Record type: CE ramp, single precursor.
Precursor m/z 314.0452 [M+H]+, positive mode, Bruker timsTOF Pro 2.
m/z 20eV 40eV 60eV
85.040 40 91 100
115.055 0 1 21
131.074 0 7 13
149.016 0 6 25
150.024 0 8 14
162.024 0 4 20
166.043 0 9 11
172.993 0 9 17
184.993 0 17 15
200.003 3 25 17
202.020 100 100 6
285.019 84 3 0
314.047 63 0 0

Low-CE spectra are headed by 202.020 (C9H10Cl2N+); high-CE spectra are headed by 85.040 (C3H5N2O+).
Question: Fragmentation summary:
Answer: 285.019 C12H11Cl2N2O2+, 202.020 C9H10Cl2N+, 200.003 C9H8Cl2N+, 184.993 C9H7Cl2+, 172.993 C8H7Cl2+, 166.043 C9H9ClN+, 150.024 C9H7Cl+, 149.016 C9H6Cl+
Question: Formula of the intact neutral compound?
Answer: C13H13Cl2N3O2
Question: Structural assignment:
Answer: c1(Cl)ccc2c(c1Cl)CCN(C(=O)C1CNC(=O)N1)C2
Question: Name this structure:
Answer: 4-(5,6-dichloro-1,2,3,4-tetrahydroisoquinoline-2-carbonyl)imidazolidin-2-one
